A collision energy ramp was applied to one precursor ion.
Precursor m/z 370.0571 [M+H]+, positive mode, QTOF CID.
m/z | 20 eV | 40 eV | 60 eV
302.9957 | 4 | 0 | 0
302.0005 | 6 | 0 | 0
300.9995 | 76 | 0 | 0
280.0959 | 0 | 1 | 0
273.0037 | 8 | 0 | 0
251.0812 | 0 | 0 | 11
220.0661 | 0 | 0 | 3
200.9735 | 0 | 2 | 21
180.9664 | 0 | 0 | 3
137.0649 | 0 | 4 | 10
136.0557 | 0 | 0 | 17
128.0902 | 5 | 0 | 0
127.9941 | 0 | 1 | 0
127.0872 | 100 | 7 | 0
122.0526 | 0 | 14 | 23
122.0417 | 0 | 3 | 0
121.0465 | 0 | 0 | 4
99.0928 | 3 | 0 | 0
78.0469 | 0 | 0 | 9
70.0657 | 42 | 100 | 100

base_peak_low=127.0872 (C6H11N2O+); base_peak_high=70.0657 (C4H8N+)
FRAGMENTS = 300.9995 C11H11BrFN2O2+, 200.9735 C8H7BrF+, 137.0649 C8H8FN+, 136.0557 C8H7FN+, 127.0872 C6H11N2O+, 122.0526 C8H7F+, 70.0657 C4H8N+
FORMULA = C15H17BrFN3O2
SMILES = O=C(NCCc1cc(Br)ccc1F)N1CC(=O)N(C2CC2)C1
